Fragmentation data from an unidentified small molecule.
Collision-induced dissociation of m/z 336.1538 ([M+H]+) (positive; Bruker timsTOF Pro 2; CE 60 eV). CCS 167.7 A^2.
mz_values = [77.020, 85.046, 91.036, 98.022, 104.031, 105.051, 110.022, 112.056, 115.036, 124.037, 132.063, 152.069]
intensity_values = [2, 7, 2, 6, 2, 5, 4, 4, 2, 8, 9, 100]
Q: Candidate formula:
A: C14H20F3N3O3
Q: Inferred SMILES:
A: CC(=O)N1CC(C(=O)NC2CCC(C(F)(F)F)N(C(C)=O)C2)C1
